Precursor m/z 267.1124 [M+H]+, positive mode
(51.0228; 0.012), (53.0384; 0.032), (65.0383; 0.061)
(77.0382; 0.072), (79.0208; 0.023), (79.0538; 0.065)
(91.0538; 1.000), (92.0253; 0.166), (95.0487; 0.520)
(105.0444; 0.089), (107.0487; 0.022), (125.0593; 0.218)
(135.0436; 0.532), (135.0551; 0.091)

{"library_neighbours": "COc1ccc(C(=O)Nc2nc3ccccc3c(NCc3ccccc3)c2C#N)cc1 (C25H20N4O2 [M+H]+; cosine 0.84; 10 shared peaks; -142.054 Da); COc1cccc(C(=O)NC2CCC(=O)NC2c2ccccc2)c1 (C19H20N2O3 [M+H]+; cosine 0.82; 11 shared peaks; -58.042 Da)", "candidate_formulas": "C8H15F5N2O2 (-0.9 ppm), C16H14N2O2 (-1.5 ppm), C11H15ClN6 (+1.7 ppm), C11H14F4N2O (+3.4 ppm), C9H11FN8O (+4.3 ppm); 10 CHNOPSFCl formulas within 5 ppm", "formula": "C16H14N2O2", "smiles": "COc1ccc(-c2nc(Cc3ccccc3)no2)cc1", "name": "3-benzyl-5-(4-methoxyphenyl)-1,2,4-oxadiazole", "instrument": "Orbitrap ID-X", "collision_energy": "NCE 60%"}
